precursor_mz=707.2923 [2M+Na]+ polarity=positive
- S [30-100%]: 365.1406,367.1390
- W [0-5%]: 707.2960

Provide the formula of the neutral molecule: C17H24ClFN2O2. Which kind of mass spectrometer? Bruker timsTOF Pro 2. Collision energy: 20 eV. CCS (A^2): 253.3.
